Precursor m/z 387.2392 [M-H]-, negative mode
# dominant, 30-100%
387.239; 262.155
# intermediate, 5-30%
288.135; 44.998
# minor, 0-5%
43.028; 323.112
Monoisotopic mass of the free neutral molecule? 388.2474. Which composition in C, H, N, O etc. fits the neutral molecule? C21H32N4O3. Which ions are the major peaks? 288.135 C15H18N3O3-; 262.155 C14H20N3O2-. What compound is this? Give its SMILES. c1(C(=O)NCCNC(=O)NC2CCCCC2)ccc(NC(=O)C(C)(C)C)cc1. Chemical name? N-(2-(3-cyclohexylureido)ethyl)-4-pivalamidobenzamide. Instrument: Orbitrap ID-X. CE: NCE 20%.
